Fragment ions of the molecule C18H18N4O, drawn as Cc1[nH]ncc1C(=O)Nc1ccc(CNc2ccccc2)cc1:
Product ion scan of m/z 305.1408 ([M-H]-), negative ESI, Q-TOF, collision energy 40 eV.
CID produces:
tall | 81.0459 [C4H5N2-] 92.0506 [C6H6N-]
medium | 108.0328 [C5H4N2O-]
Collision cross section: 189.4
